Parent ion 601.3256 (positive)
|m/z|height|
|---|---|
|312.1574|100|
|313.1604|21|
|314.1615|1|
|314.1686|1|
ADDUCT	[2M+Na]+
FORMULA	C17H23NO3
INSTRUMENT	Bruker timsTOF Pro 2
COLLISION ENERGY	40 eV
CCS	242.5
